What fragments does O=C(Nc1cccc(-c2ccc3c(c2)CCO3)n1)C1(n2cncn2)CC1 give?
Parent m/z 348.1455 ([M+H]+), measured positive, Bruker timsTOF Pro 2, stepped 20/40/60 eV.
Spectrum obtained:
81.0448(38) 108.0559(148) 141.0704(43) 167.0735(50) 168.0808(44) 196.0763(338) 212.0943(34) 213.1020(38) 225.1025(53) 238.0979(120) 239.0858(112) 251.1178(67) 279.1150(47) 293.1396(33) 321.1346(67) 348.1461(999)
Collision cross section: 186.2
